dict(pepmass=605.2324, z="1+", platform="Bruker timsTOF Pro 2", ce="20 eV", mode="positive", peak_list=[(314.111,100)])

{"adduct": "[2M+Na]+", "formula": "C14H17N3O4", "fragments": "314.111 C14H17N3NaO4+"}
